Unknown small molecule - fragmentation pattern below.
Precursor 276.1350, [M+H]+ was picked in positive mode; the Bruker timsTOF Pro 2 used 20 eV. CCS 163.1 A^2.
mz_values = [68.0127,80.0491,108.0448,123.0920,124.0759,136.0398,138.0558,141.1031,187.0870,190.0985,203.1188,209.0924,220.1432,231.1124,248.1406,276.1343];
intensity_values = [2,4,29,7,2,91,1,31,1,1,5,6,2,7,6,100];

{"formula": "C14H17N3O3", "smiles": "O=C1NCC2C1CCCN2C(=O)c1conc1C1CC1"}
